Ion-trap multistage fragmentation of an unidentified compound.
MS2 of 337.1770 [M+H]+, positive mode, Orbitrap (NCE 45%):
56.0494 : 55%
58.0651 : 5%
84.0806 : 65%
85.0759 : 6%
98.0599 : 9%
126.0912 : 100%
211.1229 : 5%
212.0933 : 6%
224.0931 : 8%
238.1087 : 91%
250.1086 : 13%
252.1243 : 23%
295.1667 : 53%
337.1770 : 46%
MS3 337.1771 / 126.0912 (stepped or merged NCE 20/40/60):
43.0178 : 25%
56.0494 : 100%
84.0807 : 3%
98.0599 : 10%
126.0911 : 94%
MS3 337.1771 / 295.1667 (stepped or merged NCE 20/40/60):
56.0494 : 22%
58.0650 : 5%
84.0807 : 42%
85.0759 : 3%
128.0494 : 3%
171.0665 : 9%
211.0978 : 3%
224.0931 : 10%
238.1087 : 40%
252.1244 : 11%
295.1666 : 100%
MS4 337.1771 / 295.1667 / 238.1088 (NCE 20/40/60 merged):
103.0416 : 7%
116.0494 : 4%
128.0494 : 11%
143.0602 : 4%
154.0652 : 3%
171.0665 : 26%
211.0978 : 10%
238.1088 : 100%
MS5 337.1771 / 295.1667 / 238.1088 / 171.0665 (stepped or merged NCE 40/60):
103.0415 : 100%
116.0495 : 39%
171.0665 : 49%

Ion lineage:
C18H21N6O+, minus C11H9N5 gives C7H12NO+
C18H21N6O+, minus C2H2O gives C16H19N6+, minus C3H7N gives C13H12N5+, minus C4H5N gives C9H7N4+
Question: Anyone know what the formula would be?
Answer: C18H20N6O
Question: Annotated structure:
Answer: CC(=O)N1CCCN(c2cc(-c3ccccc3)nc3ncnn23)CC1
